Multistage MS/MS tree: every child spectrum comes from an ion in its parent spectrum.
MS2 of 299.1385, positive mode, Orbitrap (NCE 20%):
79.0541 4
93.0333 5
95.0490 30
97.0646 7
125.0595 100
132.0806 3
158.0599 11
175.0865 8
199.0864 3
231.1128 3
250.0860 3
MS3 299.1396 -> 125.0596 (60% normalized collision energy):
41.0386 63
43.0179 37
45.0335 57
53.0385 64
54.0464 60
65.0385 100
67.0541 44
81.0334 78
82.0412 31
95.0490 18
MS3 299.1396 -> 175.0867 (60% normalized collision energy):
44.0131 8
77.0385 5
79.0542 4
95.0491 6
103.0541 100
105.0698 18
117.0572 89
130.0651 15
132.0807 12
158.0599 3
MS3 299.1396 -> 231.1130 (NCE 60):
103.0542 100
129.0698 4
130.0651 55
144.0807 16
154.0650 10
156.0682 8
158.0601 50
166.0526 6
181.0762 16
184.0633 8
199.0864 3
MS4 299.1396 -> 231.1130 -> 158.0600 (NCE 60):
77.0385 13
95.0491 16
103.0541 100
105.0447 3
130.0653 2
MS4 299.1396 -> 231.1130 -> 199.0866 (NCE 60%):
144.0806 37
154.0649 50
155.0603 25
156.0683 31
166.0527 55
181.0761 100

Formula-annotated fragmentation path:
C17H19N2O3+ -(C10H10N2O)-> C7H9O2+
C17H19N2O3+ -(C7H8O2)-> C10H11N2O+
C17H19N2O3+ -(C4H4O)-> C13H15N2O2+ -(C3H7NO)-> C10H8NO+
C17H19N2O3+ -(C4H4O)-> C13H15N2O2+ -(CH4O)-> C12H11N2O+
1. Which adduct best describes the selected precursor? [M+H]+
2. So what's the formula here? C17H18N2O3
3. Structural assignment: COCC(NC(=O)c1cc2cccc(C)c2[nH]1)c1ccco1
